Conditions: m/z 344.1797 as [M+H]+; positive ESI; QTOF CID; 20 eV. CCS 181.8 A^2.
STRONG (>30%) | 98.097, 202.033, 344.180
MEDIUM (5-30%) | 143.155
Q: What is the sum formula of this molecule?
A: C19H25N3OS
Q: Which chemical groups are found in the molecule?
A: amide; tertiary amine; benzene ring; piperidine; thiazole
Q: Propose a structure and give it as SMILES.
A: CCN(C(=O)Cc1csc(-c2ccccc2)n1)C1CCN(C)CC1
